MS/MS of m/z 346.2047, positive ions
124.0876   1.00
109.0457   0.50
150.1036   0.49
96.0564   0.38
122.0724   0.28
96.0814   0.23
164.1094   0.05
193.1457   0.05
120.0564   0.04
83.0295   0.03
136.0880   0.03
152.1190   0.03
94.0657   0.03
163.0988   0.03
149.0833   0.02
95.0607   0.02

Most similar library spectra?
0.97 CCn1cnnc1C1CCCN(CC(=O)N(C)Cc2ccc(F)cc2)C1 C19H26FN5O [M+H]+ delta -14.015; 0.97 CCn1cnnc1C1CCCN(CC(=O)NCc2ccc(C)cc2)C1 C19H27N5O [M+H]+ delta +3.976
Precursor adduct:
[M+H]+
Possible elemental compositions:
C16H29FN3O2P (-2.1 ppm), C18H24FN5O (+2.7 ppm), C14H29F2NO6 (+3.3 ppm), C19H33Cl2N (-4.6 ppm), C17H32ClN3S (-9.0 ppm); 26 CHNOPSFCl formulas within 10 ppm
Give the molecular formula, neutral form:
C18H24FN5O
For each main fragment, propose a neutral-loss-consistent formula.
109.0457 C7H6F+, 96.0814 C6H10N+
In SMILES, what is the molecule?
CCn1cnnc1C1CCCN(CC(=O)NCc2ccc(F)cc2)C1
What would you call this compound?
2-[3-(4-ethyl-4H-1,2,4-triazol-3-yl)piperidin-1-yl]-N-[(4-fluorophenyl)methyl]acetamide
MS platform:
Bruker timsTOF Pro 2
CE:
60 eV
